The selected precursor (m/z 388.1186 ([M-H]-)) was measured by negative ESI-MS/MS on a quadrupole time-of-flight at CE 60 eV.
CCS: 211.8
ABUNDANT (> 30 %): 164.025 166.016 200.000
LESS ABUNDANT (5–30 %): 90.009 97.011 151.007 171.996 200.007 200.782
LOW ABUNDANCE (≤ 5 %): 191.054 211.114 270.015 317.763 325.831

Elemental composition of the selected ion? C18H19ClN5O3-
State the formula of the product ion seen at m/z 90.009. C4N3-
Anyone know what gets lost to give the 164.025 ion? C8H17ClN2O3
Formula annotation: C18H20ClN5O3
Rings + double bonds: 11
Compound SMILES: CCOCC1CN(C(=O)Nc2ccn(-c3ccc(Cl)cc3C#N)n2)CCO1
